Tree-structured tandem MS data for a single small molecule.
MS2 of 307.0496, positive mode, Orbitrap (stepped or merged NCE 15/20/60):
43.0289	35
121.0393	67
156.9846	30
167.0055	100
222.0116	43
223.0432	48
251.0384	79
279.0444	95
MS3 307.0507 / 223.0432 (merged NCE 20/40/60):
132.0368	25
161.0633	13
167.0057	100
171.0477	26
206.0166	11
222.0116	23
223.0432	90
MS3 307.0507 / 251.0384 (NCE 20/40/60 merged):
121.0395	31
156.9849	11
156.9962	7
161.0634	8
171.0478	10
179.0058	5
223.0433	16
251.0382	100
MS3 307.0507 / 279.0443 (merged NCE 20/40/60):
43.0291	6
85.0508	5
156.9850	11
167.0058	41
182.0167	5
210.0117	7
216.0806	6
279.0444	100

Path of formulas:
C12H9ClFN6O+, minus N2 gives C12H9ClFN4O+
Q: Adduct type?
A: [M+H]+
Q: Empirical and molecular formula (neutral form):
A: C12H8ClFN6O
Q: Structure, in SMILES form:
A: Nc1nnnn1N=Cc1ccc(-c2ccc(F)c(Cl)c2)o1
